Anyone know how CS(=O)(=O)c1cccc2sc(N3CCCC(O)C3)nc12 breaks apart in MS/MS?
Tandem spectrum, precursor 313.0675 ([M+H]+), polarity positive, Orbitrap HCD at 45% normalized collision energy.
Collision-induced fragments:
Product m/z | rel. int. | annotation
:--- | :--- | :---
267.026 | 100 | C11H11N2O2S2+
295.057 | 97 | C13H15N2O2S2+
313.068 | 45 | C13H17N2O3S2+
241.010 | 44 | C9H9N2O2S2+
216.072 | 11 | C12H12N2S+
141.070 | 6 | 
188.040 | 6 | 
247.036 | 4 | C12H11N2S2+
67.054 | 3 | C5H7+
231.059 | 3 | C12H11N2OS+
234.082 | 3 | C12H14N2OS+
229.010 | 2 | C8H9N2O2S2+
